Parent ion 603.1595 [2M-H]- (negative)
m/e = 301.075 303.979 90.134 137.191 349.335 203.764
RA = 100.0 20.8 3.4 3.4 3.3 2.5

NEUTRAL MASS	302.0837
FORMULA	C14H14N4O2S
INSTRUMENT	Bruker timsTOF Pro 2
COLLISION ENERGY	40 eV
CCS	283.0
